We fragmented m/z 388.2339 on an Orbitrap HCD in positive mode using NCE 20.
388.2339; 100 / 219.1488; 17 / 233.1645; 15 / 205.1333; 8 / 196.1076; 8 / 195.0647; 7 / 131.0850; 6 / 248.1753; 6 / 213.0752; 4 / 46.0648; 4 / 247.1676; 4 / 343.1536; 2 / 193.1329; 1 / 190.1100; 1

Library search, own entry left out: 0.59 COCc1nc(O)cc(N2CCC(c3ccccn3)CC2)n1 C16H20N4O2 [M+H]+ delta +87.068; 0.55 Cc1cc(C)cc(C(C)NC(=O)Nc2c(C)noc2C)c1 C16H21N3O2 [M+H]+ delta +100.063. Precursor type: [M+H]+. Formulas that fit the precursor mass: C20H29N5O3 (-1.1 ppm), C13H35ClN7O2P (-3.1 ppm), C13H34FN7OS2 (+4.1 ppm), C14H34ClN5O5 (+4.6 ppm); 22 CHNOPSFCl formulas within 5 ppm. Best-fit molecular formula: C20H29N5O3. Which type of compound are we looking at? Piperazines. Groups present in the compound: methoxy; tertiary amine; aniline nitrogen; benzene ring; piperazine; pyrimidine. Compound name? urapidil. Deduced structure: COc1ccccc1N1CCN(CCCNc2cc(=O)n(C)c(=O)n2C)CC1.
